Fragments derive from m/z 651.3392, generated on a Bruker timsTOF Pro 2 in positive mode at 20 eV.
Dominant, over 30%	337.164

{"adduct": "[2M+Na]+", "neutral_mass": "314.1743", "formula": "C17H22N4O2", "precursor_ion": "C34H44N8NaO4+", "fragments": "337.164 C17H22N4NaO2+"}
